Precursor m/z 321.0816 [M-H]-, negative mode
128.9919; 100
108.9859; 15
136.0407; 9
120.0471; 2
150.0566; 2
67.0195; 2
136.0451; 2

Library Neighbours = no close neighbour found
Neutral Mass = 322.0884
Formula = C16H16ClFN2O2
Precursor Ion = C16H15ClFN2O2-
Fragments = 136.0407 C7H6NO2-, 128.9919 C6H3ClF-
Groups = amide; tertiary amine; benzene ring; pyrrolidine; furan; aryl fluoride; aryl chloride
Smiles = CN1CCC(NC(=O)c2ccoc2)C1c1ccc(Cl)c(F)c1
Instrument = Bruker timsTOF Pro 2
Collision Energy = 40 eV
Ccs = 174.3
